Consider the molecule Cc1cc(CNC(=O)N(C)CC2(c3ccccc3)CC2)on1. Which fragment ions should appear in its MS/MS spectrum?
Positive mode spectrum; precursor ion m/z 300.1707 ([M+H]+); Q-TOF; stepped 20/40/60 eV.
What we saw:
m/z 91.055 (229) C7H7+
m/z 96.045 (34) C5H6NO+
m/z 104.062 (29) C8H8+
m/z 115.055 (29) C9H7+
m/z 116.062 (38) C9H8+
m/z 118.065 (27)
m/z 119.073 (25)
m/z 120.081 (26)
m/z 129.070 (31) C10H9+
m/z 130.068 (26)
m/z 131.086 (134) C10H11+
m/z 132.082 (136) C9H10N+
m/z 133.089 (257) C9H11N+
m/z 162.128 (999) C11H16N+
m/z 188.108 (71) C12H14NO+
m/z 300.172 (100) C17H22N3O2+
CCS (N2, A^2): 166.1
